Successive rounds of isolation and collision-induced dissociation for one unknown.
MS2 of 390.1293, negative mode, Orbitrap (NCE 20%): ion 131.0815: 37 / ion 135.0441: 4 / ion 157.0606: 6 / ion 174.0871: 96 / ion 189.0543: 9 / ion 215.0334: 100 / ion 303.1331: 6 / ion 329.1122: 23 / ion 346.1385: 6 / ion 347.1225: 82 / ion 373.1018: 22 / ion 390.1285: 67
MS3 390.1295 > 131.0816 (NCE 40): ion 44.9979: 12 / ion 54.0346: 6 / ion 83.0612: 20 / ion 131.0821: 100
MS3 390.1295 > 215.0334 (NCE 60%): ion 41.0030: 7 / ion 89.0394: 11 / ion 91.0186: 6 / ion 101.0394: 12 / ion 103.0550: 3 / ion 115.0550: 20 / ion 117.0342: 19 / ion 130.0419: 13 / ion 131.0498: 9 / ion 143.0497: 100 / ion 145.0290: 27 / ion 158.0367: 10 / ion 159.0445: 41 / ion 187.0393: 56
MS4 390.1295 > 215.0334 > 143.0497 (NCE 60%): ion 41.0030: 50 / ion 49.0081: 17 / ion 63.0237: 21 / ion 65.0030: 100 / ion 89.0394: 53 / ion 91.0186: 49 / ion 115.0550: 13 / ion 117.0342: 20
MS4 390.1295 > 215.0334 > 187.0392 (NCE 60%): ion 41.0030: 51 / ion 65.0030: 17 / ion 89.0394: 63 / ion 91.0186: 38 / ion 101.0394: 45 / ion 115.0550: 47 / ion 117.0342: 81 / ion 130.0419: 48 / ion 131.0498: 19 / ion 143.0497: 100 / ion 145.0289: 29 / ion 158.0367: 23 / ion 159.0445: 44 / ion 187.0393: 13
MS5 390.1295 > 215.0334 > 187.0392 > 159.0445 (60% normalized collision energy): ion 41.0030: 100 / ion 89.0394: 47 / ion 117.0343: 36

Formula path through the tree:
C18H20N3O7- -(C13H9NO5)-> C5H11N2O2-
- Precursor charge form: [M-H]-
- Suggest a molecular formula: C18H21N3O7
- Structure, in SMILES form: Cc1c(CC(=O)NC(CCCNC(N)=O)C(=O)O)c(=O)oc2cc(O)ccc12
- Known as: EiM07-20341
